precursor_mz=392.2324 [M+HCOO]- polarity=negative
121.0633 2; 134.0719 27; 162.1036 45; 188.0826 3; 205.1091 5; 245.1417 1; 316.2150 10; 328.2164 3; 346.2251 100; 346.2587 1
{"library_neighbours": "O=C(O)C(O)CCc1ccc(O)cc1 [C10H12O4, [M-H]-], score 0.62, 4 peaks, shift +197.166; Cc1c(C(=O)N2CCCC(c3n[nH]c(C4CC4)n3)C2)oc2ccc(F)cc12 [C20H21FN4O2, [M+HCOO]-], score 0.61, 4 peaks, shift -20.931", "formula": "C18H29N5O2", "smiles": "CC(C)(CN1CCOCC1)NC(=O)C1CCc2nnc(C3CC3)n2C1", "instrument": "Bruker timsTOF Pro 2", "collision_energy": "40 eV", "ccs": "196.7"}
